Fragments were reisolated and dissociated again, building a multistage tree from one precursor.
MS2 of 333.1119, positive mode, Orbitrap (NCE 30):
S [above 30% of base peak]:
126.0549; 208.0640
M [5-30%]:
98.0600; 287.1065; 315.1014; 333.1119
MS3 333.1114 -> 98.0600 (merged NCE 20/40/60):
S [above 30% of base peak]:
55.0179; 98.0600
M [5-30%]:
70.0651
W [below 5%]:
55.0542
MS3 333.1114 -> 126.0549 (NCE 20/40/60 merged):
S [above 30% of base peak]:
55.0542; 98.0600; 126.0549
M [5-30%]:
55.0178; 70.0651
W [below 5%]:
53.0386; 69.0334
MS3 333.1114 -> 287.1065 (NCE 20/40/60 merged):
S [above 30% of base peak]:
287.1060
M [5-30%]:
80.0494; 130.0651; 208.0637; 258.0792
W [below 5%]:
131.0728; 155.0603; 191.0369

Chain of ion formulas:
C16H18ClN4O2+ -(C11H10ClN3O)-> C5H8NO+
C16H18ClN4O2+ -(C10H10ClN3)-> C6H8NO2+
C16H18ClN4O2+ -(CH2O2)-> C15H16ClN4+
ADDUCT	[M+H]+
FORMULA	C16H17ClN4O2
SMILES	Cc1cn(-c2ccc(Cl)cc2)nc1NC(=O)C1CCNC(=O)C1
